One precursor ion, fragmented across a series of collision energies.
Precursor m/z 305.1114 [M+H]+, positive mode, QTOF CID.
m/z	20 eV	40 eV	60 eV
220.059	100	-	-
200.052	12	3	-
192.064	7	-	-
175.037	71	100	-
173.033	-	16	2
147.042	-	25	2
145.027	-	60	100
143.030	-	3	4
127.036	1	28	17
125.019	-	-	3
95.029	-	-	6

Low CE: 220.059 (C9H9F3NO2+) most intense. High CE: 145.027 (C7H4F3+) most intense.
Question: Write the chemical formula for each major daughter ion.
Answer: 220.059 C9H9F3NO2+; 200.052 C9H8F2NO2+; 175.037 C8H6F3O+; 147.042 C7H6F3+; 145.027 C7H4F3+; 127.036 C7H5F2+
Question: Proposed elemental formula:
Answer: C13H15F3N2O3
Question: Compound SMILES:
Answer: CCCNC(=O)NC(=O)COc1cccc(C(F)(F)F)c1
Question: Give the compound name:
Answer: 3-propyl-1-{2-[3-(trifluoromethyl)phenoxy]acetyl}urea
